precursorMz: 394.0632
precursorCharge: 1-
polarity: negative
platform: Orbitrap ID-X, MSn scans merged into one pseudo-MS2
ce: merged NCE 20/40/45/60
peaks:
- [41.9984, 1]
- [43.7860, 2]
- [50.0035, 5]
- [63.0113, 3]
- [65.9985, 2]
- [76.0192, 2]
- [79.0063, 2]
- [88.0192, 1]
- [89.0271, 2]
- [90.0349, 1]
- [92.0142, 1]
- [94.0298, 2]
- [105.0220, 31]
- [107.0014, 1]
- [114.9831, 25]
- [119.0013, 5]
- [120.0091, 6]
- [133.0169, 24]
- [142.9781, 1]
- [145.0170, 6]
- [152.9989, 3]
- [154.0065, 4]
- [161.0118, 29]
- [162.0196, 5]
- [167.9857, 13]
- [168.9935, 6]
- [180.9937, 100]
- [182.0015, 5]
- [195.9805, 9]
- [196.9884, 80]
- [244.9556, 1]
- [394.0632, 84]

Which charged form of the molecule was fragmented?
[M-H]-
Formulas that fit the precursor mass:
C20H15Cl2N5 (+0.1 ppm), C17H18ClN3O4S (-0.5 ppm), C17H16Cl2FN5O (-2.8 ppm), C21H15FNO4P (-4.5 ppm), C22H15ClFNO3 (-5.0 ppm); 94 CHNOPSFCl formulas within 5 ppm
Give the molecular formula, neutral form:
C17H18ClN3O4S
Enter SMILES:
CC(C)N(Cc1ccccn1)S(=O)(=O)c1cc2c(cc1Cl)NC(=O)CO2
